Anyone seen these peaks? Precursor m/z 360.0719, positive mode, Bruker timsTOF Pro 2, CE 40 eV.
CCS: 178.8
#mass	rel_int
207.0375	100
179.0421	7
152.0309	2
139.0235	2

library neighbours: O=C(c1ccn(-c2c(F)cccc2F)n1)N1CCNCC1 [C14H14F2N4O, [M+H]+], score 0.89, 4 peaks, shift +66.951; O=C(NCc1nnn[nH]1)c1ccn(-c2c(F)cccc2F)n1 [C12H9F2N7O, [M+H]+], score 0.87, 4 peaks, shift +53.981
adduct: [M+H]+
formula: C18H12ClF2N3O
smiles: O=C(c1ccn(-c2c(F)cccc2F)n1)N1CCc2c(Cl)cccc21
name: 4-chloro-1-[1-(2,6-difluorophenyl)-1H-pyrazole-3-carbonyl]-2,3-dihydro-1H-indole
